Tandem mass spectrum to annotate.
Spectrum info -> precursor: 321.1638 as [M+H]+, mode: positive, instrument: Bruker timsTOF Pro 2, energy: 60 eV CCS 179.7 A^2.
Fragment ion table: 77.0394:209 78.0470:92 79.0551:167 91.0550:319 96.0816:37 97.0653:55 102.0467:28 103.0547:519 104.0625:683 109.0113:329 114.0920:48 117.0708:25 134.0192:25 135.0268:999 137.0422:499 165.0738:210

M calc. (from [M+H]+): 321.1638 - 1.0073 = 320.1565 Da
Candidate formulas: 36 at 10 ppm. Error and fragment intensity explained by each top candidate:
C17H24N2O2S +2.1 ppm, 100%
C10H21FN8OS +6.9 ppm, 100%
C12H22F2N6S -9.2 ppm, 98%
C15H23F3N2S +9.7 ppm, 98%
Fragment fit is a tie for C17H24N2O2S and C10H21FN8OS. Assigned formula C17H24N2O2S (+2.1 ppm, RDBE 7).
Product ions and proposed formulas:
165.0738 C10H13S+, loss of C7H12N2O2
137.0422 C8H9S+, loss of C9H16N2O2
135.0268 C8H7S+, loss of C9H18N2O2
109.0113 C6H5S+, loss of C11H20N2O2
104.0625 C8H8+, loss of C9H17N2O2S
103.0547 C8H7+, loss of C9H18N2O2S
91.0550 C7H7+, loss of C10H18N2O2S; benzyl/tropylium
79.0551 C6H7+, loss of C11H18N2O2S
77.0394 C6H5+, loss of C11H20N2O2S; phenyl
Assigned: 1-{1-[4-(ethylsulfanyl)phenyl]ethyl}-3-{7-oxabicyclo[2.2.1]heptan-2-yl}urea / C17H24N2O2S / c1cc(C(C)NC(=O)NC2CC3CCC2O3)ccc1SCC
